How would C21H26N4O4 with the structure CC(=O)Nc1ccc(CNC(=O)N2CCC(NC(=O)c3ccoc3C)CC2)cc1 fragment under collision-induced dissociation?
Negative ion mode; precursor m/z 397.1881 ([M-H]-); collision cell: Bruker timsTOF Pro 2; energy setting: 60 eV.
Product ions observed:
Strong (> 30 %): 81.0350 [C5H5O-] / 207.1146 [C11H15N2O2-]
Medium (5–30 %): 124.0398 [C6H6NO2-]
Weak (≤ 5 %): 123.0323
